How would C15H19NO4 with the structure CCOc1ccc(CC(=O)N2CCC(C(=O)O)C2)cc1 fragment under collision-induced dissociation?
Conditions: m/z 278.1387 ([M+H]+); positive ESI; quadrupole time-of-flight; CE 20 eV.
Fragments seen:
{"data": [[98.061, 154], [107.050, 87], [116.071, 745], [135.081, 406], [260.129, 29], [278.140, 999]]}
CCS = 168.3
